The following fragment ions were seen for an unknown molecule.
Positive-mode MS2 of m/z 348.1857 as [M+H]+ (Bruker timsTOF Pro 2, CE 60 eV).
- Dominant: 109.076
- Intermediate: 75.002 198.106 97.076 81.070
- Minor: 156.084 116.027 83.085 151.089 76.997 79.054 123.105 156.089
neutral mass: 347.1780
precursor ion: C17H26N5OS+
formula: C17H25N5OS
groups: amide, pyrazole
smiles: Cc1c(CCC(=O)Nc2nnc(CC3CCCCC3)s2)cnn1C
